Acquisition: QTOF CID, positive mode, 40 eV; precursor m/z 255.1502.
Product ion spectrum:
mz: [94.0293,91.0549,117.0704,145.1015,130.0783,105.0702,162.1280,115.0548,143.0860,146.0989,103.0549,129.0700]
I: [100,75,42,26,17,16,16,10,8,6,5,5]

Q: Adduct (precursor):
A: [M+H]+
Q: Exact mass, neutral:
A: 254.1419
Q: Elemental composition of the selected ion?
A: C16H19N2O+
Q: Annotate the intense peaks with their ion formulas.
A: 117.0704 C9H9+; 94.0293 C5H4NO+; 91.0549 C7H7+
Q: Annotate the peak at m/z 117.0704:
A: C9H9+
Q: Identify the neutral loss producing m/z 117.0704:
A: C7H10N2O
Q: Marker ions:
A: 91.0549 = benzyl/tropylium
Q: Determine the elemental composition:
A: C16H18N2O
Q: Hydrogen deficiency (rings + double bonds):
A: 9
Q: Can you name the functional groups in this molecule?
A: amide; benzene ring; piperidine
Q: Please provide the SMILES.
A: O=C(c1cc[nH]c1)N1CCC(c2ccccc2)CC1
